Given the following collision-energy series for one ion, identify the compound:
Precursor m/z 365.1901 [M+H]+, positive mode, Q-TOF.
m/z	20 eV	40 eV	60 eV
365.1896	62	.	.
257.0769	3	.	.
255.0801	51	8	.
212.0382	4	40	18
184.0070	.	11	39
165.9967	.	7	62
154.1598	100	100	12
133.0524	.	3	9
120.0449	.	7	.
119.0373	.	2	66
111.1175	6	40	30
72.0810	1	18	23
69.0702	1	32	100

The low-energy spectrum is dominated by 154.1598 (C10H20N+), the high-energy spectrum by 69.0702 (C5H9+).
Fragments: 212.0382 C9H10NO3S+, 184.0070 C7H6NO3S+, 165.9967 C7H4NO2S+, 154.1598 C10H20N+, 119.0373 C7H5NO+, 111.1175 C8H15+, 72.0810 C4H10N+, 69.0702 C5H9+
Formula: C19H28N2O3S
Smiles: CCS(=O)(=O)c1ccc2oc(CN(C)C(C)C3CCCCC3)nc2c1
